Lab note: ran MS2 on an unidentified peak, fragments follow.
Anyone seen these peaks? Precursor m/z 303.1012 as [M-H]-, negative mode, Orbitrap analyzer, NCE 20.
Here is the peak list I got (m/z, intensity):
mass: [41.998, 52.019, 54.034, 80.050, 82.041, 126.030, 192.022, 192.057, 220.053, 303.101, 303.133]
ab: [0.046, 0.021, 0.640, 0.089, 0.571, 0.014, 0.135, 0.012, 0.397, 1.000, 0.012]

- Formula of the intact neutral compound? C15H17ClN4O
- Predicted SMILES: Cn1nncc1C(=O)NC(c1ccc(Cl)cc1)C1CCC1
